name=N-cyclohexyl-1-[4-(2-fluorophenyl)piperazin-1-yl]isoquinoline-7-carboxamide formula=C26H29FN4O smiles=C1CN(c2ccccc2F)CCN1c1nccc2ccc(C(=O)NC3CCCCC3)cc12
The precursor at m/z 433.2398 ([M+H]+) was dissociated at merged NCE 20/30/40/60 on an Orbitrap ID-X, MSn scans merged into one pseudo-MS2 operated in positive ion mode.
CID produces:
m/z = 132.0680; 138.0713; 147.0915; 169.0760; 171.0916; 197.0707; 214.0975; 240.1130; 294.1603; 296.1757; 322.1912; 433.2395
height = 3; 4; 8; 10; 6; 3; 74; 5; 3; 100; 6; 48
ann = C8H8N2+; C8H9FN+; C9H11N2+; C11H9N2+; C11H11N2+; C12H9N2O+; C12H12N3O+; C14H14N3O+; C18H20N3O+; C18H22N3O+; C20H24N3O+; C26H30FN4O+
